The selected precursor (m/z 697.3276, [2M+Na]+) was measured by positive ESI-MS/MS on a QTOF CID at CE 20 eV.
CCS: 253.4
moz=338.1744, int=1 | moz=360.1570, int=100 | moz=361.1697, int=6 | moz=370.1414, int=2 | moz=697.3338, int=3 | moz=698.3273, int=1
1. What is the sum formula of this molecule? C18H24FNO4
